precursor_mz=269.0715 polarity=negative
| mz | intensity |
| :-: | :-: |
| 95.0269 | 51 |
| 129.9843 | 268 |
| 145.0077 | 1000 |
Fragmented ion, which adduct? [M-H]-. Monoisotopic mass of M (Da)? 270.0787. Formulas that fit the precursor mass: C10H14N4O3S (+0.4 ppm), C10H14F4N2S (-9.6 ppm), C9H17Cl2FN4 (-9.8 ppm); 33 CHNOPSFCl formulas within 10 ppm. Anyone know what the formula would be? C10H14N4O3S. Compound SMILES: CC(C)c1noc(Cn2ccnc2S(C)(=O)=O)n1. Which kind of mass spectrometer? Bruker timsTOF Pro 2. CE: 40 eV. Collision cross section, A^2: 159.2.
